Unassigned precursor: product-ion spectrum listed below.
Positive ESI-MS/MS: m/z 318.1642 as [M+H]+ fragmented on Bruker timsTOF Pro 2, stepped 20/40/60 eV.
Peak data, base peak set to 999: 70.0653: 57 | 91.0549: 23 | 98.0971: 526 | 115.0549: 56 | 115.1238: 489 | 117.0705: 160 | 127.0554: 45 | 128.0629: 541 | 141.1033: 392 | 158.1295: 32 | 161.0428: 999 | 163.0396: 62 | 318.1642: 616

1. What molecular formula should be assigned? C17H23N3OS
2. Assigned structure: CC(NC(=O)NC1CCN(C)CC1)c1csc2ccccc12
